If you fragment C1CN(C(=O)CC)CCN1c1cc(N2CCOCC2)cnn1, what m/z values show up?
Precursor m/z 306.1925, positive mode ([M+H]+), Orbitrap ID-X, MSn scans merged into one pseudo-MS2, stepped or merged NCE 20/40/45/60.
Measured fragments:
70.065|7 = C4H8N+;
163.098|4 = C8H11N4+;
181.108|12 = C8H13N4O+;
207.124|47 = C10H15N4O+;
233.140|12 = C12H17N4O+;
250.166|100 = C12H20N5O+;
288.182|6 = C15H22N5O+;
306.192|44 = C15H24N5O2+
